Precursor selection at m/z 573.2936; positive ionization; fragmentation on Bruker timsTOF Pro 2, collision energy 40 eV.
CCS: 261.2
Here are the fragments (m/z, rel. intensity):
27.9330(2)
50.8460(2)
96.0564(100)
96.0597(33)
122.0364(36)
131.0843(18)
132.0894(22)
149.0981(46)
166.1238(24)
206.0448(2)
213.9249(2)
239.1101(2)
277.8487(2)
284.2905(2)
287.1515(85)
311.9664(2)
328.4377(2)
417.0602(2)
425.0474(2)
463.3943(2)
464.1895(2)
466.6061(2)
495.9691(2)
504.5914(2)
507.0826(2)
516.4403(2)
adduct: [2M+H]+
precursor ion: C30H37N8O4+
fragments: 287.1515 C15H19N4O2+; 166.1238 C10H16NO+; 131.0843 C10H11+; 122.0364 C5H4N3O+; 96.0564 C4H6N3+
formula: C15H18N4O2
groups: alcohol; urea; benzene ring
smiles: c1cc(NC(=O)NC(CCCO)c2ccccc2)cnn1
